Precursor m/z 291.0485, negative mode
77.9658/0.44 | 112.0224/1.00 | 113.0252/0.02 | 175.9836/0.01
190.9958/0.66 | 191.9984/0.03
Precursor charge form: [M-H]-
Formulas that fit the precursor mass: C10H16N2O4S2 (+2.1 ppm), C9H13ClN4O5 (-5.7 ppm), C9H11F2N4O3P (+7.2 ppm); 61 CHNOPSFCl formulas within 10 ppm
Chemical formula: C10H16N2O4S2
Library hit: (2S)-2-(2-ethyl-1,3-thiazole-5-sulfonamido)-3-methylbutanoic acid
Elucidated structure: CC(C)C(NS(=O)(=O)c1cnc(CC)s1)C(=O)O
MS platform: Bruker timsTOF Pro 2
Collision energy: 40 eV
Collision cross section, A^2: 161.8
